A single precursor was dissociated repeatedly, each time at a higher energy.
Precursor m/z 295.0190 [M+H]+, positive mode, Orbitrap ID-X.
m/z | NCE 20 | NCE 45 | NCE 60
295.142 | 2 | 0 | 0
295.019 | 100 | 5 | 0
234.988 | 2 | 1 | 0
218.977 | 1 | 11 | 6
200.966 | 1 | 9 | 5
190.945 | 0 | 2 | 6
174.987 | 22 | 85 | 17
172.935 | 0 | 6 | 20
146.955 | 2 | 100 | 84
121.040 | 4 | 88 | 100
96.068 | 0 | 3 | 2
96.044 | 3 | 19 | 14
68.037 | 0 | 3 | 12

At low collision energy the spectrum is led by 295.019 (C11H12BrN4O+); at high energy, 121.040 (C6H5N2O+) takes over.
- Assigned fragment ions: 174.987 C5H8BrN2+, 172.935 C4H2BrN2O+, 146.955 C3H4BrN2+, 121.040 C6H5N2O+
- Suggest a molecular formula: C11H11BrN4O
- Can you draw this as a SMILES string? CCn1cc(Br)c(C(=O)Nc2cccnc2)n1
